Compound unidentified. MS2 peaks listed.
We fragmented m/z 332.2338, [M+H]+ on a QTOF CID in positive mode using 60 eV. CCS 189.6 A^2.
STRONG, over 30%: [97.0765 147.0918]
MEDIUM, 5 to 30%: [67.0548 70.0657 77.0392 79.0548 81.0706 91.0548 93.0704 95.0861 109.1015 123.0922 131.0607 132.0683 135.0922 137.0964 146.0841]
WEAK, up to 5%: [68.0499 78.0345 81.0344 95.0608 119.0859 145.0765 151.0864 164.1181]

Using [M+H]+, the arithmetic 332.2338 - 1.0073 gives 331.2265 Da for M.
13 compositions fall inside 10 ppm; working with C19H29N3O2 (+1.6 ppm; RDBE 7).
Product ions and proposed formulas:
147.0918 C9H11N2+, loss of C10H19NO2
132.0683 C8H8N2+, loss of C11H22NO2
109.1015 C8H13+, loss of C11H17N3O2
97.0765 C5H9N2+, loss of C14H21NO2
93.0704 C7H9+, loss of C12H21N3O2
Fragment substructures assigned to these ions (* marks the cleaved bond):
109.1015 *C=C1CCC(C)CC1
97.0765 *c1nc(C)c(C)[nH]1
93.0704 *C=C1CCC(*)CC1
These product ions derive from COC1CC(c2nc(C)c(C)[nH]2)N(C(=O)C=C2CCC(C)CC2)C1, molecular formula C19H29N3O2.
